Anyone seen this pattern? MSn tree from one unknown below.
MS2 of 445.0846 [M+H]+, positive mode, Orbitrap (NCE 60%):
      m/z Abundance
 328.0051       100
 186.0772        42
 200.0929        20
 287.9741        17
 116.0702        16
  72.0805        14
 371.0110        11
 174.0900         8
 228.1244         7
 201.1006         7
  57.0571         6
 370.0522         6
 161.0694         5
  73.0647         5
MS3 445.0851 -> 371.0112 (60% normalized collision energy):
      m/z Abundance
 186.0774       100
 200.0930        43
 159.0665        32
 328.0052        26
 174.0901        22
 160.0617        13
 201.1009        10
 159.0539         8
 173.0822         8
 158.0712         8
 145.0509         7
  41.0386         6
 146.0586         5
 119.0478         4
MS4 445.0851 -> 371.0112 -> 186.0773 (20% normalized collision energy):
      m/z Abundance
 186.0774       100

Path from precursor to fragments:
C15H22IN6O2+ -(C4H10O)-> C11H12IN6O+
formula: C15H21IN6O2
smiles: COC(=O)NC(C)CNc1nccc(-c2cn(C(C)C)nc2I)n1
